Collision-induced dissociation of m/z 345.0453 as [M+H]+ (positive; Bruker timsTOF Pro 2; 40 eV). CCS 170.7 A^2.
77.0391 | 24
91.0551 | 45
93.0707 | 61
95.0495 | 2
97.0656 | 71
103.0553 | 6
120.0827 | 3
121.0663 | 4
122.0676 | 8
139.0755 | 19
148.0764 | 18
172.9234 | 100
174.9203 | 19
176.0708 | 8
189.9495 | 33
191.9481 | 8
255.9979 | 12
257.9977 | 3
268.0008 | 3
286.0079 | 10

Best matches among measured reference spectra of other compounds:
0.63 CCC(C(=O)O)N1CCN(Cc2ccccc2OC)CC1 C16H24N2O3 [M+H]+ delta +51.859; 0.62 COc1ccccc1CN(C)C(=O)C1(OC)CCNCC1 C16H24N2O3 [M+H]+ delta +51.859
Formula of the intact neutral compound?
C13H17BrN2O4
Peak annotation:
255.9979 C10H11BrNO2+, 189.9495 C5H5BrNO2+, 172.9234 C5H2BrO2+, 139.0755 C8H11O2+, 97.0656 C6H9O+, 93.0707 C7H9+, 91.0551 C7H7+, 77.0391 C6H5+
Assign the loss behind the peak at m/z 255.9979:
C3H7NO2
Q: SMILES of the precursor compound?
NC(=O)CC(NC(=O)c1ccc(Br)o1)C1CCOCC1
Which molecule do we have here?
3-[(5-bromofuran-2-yl)formamido]-3-(oxan-4-yl)propanamide
